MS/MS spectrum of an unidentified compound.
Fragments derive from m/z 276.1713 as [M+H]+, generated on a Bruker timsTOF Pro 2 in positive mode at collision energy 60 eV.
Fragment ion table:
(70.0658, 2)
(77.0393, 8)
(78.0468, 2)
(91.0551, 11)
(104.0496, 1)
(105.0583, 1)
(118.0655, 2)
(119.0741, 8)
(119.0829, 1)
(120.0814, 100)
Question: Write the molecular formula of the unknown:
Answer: C15H21N3O2
Question: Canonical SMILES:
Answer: CC(=O)N(C)c1ccc(CNC(=O)C2CCCN2)cc1
